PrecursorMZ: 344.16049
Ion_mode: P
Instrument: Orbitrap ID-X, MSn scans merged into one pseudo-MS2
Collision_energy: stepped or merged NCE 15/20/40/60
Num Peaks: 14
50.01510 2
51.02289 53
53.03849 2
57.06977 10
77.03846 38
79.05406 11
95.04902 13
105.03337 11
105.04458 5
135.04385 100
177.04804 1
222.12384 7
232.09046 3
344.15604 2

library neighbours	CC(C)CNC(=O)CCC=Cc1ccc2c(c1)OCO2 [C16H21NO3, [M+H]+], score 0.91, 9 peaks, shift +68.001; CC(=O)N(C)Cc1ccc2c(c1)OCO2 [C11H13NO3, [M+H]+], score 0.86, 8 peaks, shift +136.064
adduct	[M+H]+
candidate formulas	C18H21N3O4 (0.0 ppm), C12H30N3O2PS2 (+4.4 ppm), C16H26NO5P (-4.8 ppm); 26 CHNOPSFCl formulas within 5 ppm
formula	C18H21N3O4
fragments	135.04385 C8H7O2+, 105.03337 C7H5O+, 95.04902 C6H7O+, 77.03846 C6H5+, 51.02289 C4H3+
diagnostic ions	135.04385 = methylenedioxybenzyl or methoxybenzoyl; 77.03846 = phenyl; 57.06977 = butyl cation
groups	lactam; benzene ring
smiles	CC(C)(C)c1noc(C2CC(=O)N(Cc3ccc4c(c3)OCO4)C2)n1
